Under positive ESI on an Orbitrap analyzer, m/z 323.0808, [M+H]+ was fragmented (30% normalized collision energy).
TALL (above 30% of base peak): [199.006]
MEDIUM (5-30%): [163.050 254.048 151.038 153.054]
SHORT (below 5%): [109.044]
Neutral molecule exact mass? 322.0736. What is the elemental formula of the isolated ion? C13H15N4O4S+. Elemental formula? C13H14N4O4S. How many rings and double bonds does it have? 9. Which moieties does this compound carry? sulfonamide; benzene ring. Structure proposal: O=S(=O)(c1ccc2c(c1)OCCO2)N1CC(n2ccnn2)C1.
